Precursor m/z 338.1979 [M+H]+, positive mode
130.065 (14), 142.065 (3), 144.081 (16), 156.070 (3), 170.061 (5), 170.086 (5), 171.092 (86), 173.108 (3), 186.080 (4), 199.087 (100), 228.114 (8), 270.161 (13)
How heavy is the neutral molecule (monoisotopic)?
337.1903
Formula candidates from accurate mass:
C19H23N5O (+1.1 ppm), C11H27N7O3S (+3.0 ppm), C17H28N3O2P (-3.8 ppm), C13H28ClN5O3 (+7.6 ppm), C16H33ClNO2P (-9.3 ppm); 24 CHNOPSFCl formulas within 10 ppm
What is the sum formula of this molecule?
C19H23N5O
Can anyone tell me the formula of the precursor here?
C19H24N5O+
Annotate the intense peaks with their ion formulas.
270.161 C16H20N3O+; 228.114 C13H14N3O+; 199.087 C12H11N2O+; 171.092 C11H11N2+; 130.065 C9H8N+
Candidate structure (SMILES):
CC(CNC(=O)c1cc(N(C)C)nc2ccccc12)Cn1ccnc1
Instrument:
Bruker timsTOF Pro 2
Collision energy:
40 eV
Collision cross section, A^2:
180.6
